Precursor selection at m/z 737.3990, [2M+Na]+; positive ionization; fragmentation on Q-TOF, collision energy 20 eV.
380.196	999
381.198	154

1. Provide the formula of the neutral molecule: C20H27N3O3
2. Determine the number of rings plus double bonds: 9
